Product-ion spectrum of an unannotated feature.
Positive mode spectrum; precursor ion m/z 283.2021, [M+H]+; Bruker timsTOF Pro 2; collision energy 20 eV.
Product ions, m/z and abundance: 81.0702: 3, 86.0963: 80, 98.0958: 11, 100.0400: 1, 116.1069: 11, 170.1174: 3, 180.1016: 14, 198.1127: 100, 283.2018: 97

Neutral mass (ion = [M+H]+): 283.2021 - 1.0073 = 282.1948 Da.
10 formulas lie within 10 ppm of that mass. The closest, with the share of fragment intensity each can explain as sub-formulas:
C8H26N8OS -0.7 ppm, 98%
C15H26N2O3 +1.7 ppm, 99%
C13H28F2N2S +2.5 ppm, 85%
Selected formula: C15H26N2O3 (error +1.7 ppm, RDBE 4).
Taking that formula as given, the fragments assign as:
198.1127 C10H16NO3+, loss of C5H11N
180.1016 C10H14NO2+, loss of C5H13NO
170.1174 C9H16NO2+, loss of C6H11NO
116.1069 C6H14NO+, loss of C9H13NO2
98.0958 C6H12N+, loss of C9H15NO3
86.0963 C5H12N+, loss of C10H15NO3
Candidate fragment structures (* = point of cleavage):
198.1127 *C(=O)CC(*)C(=O)N1CCCC(O)C1C
170.1174 *C(=O)C1CC(=O)N(CC(C)C)C1
116.1069 *N1CCCC(O)C1C
98.0958 *C1CCCN(*)C1C
The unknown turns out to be rac-4-[(2R,3R)-3-hydroxy-2-methylpiperidine-1-carbonyl]-1-(2-methylpropyl)pyrrolidin-2-one; its formula is C15H26N2O3 and its SMILES is CC(C)CN1CC(C(=O)N2CCCC(O)C2C)CC1=O.
